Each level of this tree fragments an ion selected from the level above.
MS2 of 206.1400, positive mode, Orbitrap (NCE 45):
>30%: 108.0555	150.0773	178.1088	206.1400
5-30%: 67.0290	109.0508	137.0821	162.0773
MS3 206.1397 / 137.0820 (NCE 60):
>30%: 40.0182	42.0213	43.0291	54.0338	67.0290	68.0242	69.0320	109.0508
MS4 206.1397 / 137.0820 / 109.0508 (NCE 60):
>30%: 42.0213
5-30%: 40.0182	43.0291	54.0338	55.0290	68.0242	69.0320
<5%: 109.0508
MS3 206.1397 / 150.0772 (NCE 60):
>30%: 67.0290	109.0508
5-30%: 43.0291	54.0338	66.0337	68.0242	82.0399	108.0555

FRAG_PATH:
C10H16N5+, minus C4H8 gives C6H8N5+
1. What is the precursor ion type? [M+H]+
2. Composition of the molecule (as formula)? C10H15N5
3. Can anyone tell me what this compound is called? trapidil
4. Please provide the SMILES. CCN(CC)c1cc(C)nc2ncnn12
